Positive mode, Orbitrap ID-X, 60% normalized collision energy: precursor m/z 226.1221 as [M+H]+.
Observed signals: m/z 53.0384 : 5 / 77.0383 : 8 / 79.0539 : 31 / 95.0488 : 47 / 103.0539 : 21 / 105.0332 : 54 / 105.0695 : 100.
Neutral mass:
225.1154
Assign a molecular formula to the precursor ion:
C15H16NO+
For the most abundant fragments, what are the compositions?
105.0695 C8H9+; 105.0332 C7H5O+; 79.0539 C6H7+
The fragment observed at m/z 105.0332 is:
C7H5O+
For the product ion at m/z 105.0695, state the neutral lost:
C7H7NO
Any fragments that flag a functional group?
105.0332 = benzoyl; 77.0383 = phenyl
Give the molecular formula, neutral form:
C15H15NO
Compute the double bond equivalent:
9
To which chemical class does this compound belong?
Benzenoids / Benzene and substituted derivatives
Detected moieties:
amide; benzene ring
In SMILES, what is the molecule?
O=C(NCCc1ccccc1)c1ccccc1
Which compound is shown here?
N-phenethylbenzamide
